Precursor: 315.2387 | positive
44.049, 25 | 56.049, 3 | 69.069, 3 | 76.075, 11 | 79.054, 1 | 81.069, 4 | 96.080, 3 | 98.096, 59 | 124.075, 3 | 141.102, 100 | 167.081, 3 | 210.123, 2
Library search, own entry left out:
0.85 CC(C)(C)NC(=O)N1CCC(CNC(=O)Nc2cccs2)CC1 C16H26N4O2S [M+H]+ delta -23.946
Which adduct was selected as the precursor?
[M+H]+
Provide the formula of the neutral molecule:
C15H30N4O3
Elemental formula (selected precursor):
C15H31N4O3+
Product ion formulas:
167.081 C8H11N2O2+; 141.102 C7H13N2O+; 98.096 C6H12N+; 81.069 C6H9+; 76.075 C3H10NO+; 44.049 C2H6N+
Predicted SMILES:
COCCNC(=O)NCC1CCN(C(=O)NC(C)(C)C)CC1
Which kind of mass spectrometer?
Orbitrap ID-X
CE:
NCE 60
